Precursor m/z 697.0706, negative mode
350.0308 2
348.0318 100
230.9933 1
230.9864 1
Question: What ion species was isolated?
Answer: [2M-H]-
Question: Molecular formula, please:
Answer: C13H16ClNO6S
Question: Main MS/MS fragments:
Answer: 348.0318 C13H15ClNO6S-
Question: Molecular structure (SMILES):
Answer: CC1Cc2cc(S(=O)(=O)NC(C(=O)O)C(C)O)cc(Cl)c2O1
Question: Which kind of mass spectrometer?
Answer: Bruker timsTOF Pro 2
Question: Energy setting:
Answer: 20 eV
Question: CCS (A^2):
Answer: 236.6
